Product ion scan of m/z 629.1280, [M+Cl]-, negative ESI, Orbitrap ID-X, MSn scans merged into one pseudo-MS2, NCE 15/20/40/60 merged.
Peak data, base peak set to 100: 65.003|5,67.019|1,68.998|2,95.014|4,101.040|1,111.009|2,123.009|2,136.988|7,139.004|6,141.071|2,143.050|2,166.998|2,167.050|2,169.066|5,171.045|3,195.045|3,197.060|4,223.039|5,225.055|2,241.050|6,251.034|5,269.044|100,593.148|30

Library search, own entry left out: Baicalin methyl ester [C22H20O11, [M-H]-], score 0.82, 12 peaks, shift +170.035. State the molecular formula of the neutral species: C27H30O15. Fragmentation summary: 593.148 C27H29O15-; 269.044 C15H9O5-; 241.050 C14H9O4-; 139.004 C6H3O4-; 65.003 C4HO-. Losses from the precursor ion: ClH (hydrogen chloride) to 593.148. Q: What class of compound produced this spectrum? Flavonoids / Flavonoid glycosides. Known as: Oroxin B. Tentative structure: O=c1cc(-c2ccccc2)oc2cc(OC3OC(COC4OC(CO)C(O)C(O)C4O)C(O)C(O)C3O)c(O)c(O)c12.
